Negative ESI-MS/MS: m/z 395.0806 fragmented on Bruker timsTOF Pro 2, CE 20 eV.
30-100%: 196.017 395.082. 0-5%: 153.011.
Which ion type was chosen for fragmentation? [M-H]-. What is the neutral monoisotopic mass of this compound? 396.0877. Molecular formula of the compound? C21H17ClN2O4. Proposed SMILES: O=C(Nc1ccc(CNC(=O)C2Cc3cc(Cl)ccc3O2)cc1)c1ccco1.
